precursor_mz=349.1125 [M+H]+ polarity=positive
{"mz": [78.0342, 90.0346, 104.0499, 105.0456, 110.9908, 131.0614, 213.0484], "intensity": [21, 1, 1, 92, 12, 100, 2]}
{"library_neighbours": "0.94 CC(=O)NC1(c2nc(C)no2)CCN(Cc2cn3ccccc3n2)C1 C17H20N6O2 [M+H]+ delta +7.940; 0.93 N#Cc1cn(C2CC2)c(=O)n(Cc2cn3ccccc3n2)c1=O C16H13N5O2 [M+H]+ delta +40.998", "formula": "C19H16N4OS", "fragments": "131.0614 C8H7N2+; 110.9908 C5H3OS+; 105.0456 C6H5N2+", "smiles": "C(=O)(Nc1ccccc1NCc1cn2ccccc2n1)c1cccs1", "instrument": "Bruker timsTOF Pro 2", "collision_energy": "60 eV", "ccs": "180.4"}
